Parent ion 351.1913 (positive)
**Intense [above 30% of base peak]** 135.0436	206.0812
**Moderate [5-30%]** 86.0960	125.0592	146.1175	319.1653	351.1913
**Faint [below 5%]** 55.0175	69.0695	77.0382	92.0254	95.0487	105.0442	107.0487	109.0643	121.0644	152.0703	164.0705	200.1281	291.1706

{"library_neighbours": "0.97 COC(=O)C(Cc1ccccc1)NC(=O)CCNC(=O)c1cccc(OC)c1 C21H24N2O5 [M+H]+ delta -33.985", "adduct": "[M+H]+", "neutral_mass": "350.1842", "formula": "C18H26N2O5", "precursor_ion": "C18H27N2O5+", "fragments": "206.0812 C11H12NO3+; 146.1175 C7H16NO2+; 135.0436 C8H7O2+; 125.0592 C7H9O2+; 86.0960 C5H12N+", "smiles": "COC(=O)C(CC(C)C)NC(=O)CCNC(=O)c1cccc(OC)c1", "instrument": "Orbitrap ID-X", "collision_energy": "stepped or merged NCE 15/20/60"}
